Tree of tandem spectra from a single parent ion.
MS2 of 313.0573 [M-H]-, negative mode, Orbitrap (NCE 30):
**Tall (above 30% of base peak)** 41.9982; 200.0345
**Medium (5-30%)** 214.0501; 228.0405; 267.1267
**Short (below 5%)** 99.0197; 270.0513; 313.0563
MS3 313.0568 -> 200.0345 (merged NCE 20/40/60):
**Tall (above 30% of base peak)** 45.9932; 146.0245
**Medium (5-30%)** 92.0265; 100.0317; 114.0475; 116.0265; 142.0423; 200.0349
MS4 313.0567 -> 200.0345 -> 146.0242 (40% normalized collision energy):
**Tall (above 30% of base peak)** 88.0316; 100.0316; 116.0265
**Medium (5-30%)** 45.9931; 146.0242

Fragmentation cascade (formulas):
C14H9N4O5- -(C3H3N3O2)-> C11H6NO3- -(C3H2O)-> C8H4NO2-
Molecular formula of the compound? C14H10N4O5. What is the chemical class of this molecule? Imidazolidines. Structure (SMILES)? c1cc([N+](=O)[O-])ccc1-c1ccc(C=NN2CC(=O)NC2=O)o1. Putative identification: dantrolene.
